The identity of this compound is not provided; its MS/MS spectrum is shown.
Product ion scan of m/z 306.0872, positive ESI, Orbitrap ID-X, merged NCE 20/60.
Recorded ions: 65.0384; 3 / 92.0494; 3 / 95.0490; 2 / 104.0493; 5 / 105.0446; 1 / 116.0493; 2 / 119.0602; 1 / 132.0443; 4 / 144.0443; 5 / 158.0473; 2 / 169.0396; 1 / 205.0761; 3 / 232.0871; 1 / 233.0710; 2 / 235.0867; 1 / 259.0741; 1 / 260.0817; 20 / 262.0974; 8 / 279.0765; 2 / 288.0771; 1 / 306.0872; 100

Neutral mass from [M+H]+: 306.0872 - 1.0073 = 305.0799 Da.
The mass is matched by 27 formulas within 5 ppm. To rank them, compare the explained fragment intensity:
C17H11N3O3 -0.4 ppm, 100%
C8H13FN7O3P -0.7 ppm, 100%
C9H13ClFN7O2 -1.3 ppm, 87%
C9H15N5O5S +1.8 ppm, 75%
Fragment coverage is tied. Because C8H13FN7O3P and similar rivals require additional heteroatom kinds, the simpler C17H11N3O3 is chosen (-0.4 ppm; RDBE 14).
Major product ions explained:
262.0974 C16H12N3O+, loss of carbon dioxide (CO2)
260.0817 C16H10N3O+, loss of formic acid (or H2O + CO) (CH2O2)
104.0493 C7H6N+, loss of C10H6N2O3
Parts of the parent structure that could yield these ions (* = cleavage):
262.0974 *c1cccc(Nc2ncnc3c2oc2ccccc23)c1
260.0817 *c1cccc(Nc2ncnc3c2oc2ccccc23)c1
Which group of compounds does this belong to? Benzene and substituted derivatives / Benzoic acids and derivatives
Candidate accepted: O=C(O)c1cccc(Nc2ncnc3c2oc2ccccc23)c1, C17H11N3O3.
